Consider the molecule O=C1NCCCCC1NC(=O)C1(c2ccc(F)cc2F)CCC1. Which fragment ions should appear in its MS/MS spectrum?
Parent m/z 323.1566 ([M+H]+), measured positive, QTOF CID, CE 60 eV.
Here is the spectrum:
masses = { 84.081, 99.023, 119.029, 127.036, 139.036, 146.053, 147.036, 147.061, 151.036, 152.043, 167.067 };
heights = { 8, 3, 13, 100, 25, 3, 3, 3, 2, 5, 5 };
CCS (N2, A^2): 171.8
